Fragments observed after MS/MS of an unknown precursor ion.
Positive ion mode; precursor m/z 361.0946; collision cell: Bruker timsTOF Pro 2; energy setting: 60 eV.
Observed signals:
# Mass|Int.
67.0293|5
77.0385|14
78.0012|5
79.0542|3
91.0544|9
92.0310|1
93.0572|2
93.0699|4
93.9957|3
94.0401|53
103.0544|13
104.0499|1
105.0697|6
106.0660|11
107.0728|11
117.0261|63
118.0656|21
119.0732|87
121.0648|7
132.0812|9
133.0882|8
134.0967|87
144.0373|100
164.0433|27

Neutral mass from [M+H]+: 361.0946 - 1.0073 = 360.0873 Da.
10 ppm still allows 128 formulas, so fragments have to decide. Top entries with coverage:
C14H15F3N4O2S +1.5 ppm, 100%
C12H12N10O2S +2.2 ppm, 100%
C13H14F2N4O6 -2.3 ppm, 100%
Explained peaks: C14H15F3N4O2S ties C12H12N10O2S. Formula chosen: C14H15F3N4O2S (+1.5 ppm, RDBE 8).
Candidate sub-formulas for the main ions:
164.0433 C5H5F3N3+, loss of C9H11NO2S
144.0373 C5H4F2N3+, loss of C9H12FNO2S
118.0656 C8H8N+, loss of C6H8F3N3O2S
105.0697 C8H9+, loss of C6H7F3N4O2S
103.0544 C8H7+, loss of C6H9F3N4O2S
94.0401 C4H4N3+, loss of C10H12F3NO2S
91.0544 C7H7+, loss of C7H9F3N4O2S; benzyl/tropylium
78.0012 CH4NOS+, loss of C13H12F3N3O
77.0385 C6H5+, loss of C8H11F3N4O2S; phenyl
Final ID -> CNS(=O)(=O)c1ccc(C(C)Nc2nccc(C(F)(F)F)n2)cc1 | C14H15F3N4O2S
